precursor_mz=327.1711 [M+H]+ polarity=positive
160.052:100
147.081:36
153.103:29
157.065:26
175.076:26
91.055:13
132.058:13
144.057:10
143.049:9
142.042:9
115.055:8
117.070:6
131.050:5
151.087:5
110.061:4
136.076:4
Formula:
C19H22N2O3
Which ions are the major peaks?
160.052 C10H8O2+, 153.103 C8H13N2O+, 147.081 C10H11O+
Which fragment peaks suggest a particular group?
91.055 = benzyl/tropylium
Proposed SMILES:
COc1ccc(C2CC2C(=O)N2CCC(c3ncco3)CC2)cc1
Which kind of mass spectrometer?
Bruker timsTOF Pro 2
Collision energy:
40 eV
Collision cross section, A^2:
180.0
